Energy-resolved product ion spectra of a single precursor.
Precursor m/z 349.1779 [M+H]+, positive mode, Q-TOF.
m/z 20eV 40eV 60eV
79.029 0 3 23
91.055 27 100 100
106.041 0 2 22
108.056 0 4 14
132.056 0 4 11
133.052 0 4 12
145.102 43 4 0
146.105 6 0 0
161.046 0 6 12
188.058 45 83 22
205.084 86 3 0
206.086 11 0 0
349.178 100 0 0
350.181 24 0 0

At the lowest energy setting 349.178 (C19H21N6O+) is the base peak; at the highest, 91.055 (C7H7+) is.
- Main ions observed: 205.084 C8H9N6O+; 188.058 C8H6N5O+; 145.102 C11H13+; 91.055 C7H7+; 79.029 C4H3N2+
- What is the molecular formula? C19H20N6O
- Structure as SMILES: C1(C(NC(=O)Nc2cnn(-c3ncccn3)c2)c2ccccc2)CCC1
